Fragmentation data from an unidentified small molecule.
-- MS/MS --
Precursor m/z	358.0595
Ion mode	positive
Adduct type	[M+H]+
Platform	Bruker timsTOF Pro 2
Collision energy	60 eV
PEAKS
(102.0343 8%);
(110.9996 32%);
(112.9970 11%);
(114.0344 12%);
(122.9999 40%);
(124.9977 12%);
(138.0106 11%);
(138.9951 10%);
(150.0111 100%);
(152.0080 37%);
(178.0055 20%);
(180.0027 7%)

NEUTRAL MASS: 357.0516
FORMULA: C17H12ClN3O4
GROUPS: amide; nitro; benzene ring; aryl chloride
SMILES: c1(NC(=O)c2c(-c3ccccc3Cl)noc2C)ccccc1[N+](=O)[O-]
